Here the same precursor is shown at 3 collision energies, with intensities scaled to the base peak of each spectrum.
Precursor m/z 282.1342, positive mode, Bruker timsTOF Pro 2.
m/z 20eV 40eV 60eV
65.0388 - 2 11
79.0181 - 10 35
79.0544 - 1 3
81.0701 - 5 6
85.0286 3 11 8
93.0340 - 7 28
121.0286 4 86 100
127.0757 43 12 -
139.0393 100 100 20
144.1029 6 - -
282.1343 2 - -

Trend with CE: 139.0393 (C7H7O3+) dominant early, 121.0286 (C7H5O2+) dominant late.
adduct	[M+H]+
fragments	139.0393 C7H7O3+, 127.0757 C7H11O2+, 121.0286 C7H5O2+, 93.0340 C6H5O+, 85.0286 C4H5O2+, 79.0181 C5H3O+, 65.0388 C5H5+
formula	C14H19NO5
smiles	Cc1oc(CNC(=O)CCC2CCCO2)cc1C(=O)O
